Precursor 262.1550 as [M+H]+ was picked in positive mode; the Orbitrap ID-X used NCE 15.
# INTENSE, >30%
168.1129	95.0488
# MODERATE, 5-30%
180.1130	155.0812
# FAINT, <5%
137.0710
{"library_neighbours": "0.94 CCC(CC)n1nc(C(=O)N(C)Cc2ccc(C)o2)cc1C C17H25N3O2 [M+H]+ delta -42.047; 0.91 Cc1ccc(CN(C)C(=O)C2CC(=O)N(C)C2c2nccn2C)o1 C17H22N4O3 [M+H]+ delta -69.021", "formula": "C14H19N3O2", "smiles": "c1(C(C)C)cc(C(=O)N(C)Cc2ccc(C)o2)n[nH]1"}
